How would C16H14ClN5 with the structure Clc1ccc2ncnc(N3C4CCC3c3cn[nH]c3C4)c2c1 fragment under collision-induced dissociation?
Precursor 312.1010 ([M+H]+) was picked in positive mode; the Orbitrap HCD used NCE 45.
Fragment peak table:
strong (>30%): 133.076 180.032
medium (5-30%): 106.065
weak (<5%): 79.054 118.052 312.102
